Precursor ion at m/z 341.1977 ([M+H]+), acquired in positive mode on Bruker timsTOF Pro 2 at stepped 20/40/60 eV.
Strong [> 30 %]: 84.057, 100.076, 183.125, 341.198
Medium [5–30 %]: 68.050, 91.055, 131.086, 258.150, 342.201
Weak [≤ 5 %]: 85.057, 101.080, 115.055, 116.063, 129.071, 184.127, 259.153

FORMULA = C19H24N4O2
SMILES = COC1CC(c2nncn2C)N(C(=O)Cc2ccc3c(c2)CCC3)C1
